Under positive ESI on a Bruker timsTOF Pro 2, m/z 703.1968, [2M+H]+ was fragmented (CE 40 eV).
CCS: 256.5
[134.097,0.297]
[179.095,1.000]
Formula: C17H18FNO4S. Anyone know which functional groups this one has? carboxylic acid, aniline nitrogen, sulfonamide, benzene ring, aryl fluoride. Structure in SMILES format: Cc1c(F)cccc1S(=O)(=O)Nc1ccc(C(C)(C)C(=O)O)cc1.
